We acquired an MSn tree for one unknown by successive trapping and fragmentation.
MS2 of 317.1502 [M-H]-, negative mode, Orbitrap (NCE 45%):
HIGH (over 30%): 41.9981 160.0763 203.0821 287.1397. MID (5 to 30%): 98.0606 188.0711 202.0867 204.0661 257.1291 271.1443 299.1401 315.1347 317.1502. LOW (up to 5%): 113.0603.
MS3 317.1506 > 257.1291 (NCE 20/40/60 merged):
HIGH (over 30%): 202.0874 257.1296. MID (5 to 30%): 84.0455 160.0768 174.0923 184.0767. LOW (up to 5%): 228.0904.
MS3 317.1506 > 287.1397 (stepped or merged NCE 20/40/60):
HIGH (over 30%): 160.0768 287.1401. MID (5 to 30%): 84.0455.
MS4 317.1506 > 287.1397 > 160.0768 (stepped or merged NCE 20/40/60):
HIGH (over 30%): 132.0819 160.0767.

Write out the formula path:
C17H21N2O4- -(C2H4O2)-> C15H17N2O2-
C17H21N2O4- -(CH2O)-> C16H19N2O3- -(C6H9NO2)-> C10H10NO-
Q: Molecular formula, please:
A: C17H22N2O4
Q: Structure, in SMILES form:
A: O=C(NC1(CO)CCOCC1)c1cccc(N2CCCC2=O)c1
